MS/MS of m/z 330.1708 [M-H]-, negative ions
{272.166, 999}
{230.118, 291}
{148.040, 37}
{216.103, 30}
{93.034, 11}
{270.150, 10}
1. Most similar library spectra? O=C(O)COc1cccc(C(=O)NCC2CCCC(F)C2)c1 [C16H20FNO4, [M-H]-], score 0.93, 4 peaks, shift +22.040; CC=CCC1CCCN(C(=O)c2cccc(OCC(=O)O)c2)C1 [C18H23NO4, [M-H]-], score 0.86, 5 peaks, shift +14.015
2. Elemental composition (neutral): C19H25NO4
3. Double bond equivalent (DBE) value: 8
4. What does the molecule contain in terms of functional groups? carboxylic acid; amide; benzene ring; piperidine
5. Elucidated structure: C=CCC1N(C(=O)c2cccc(OCC(=O)O)c2)CCCC1(C)C
6. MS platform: Bruker timsTOF Pro 2
7. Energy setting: 40 eV
8. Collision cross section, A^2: 175.2
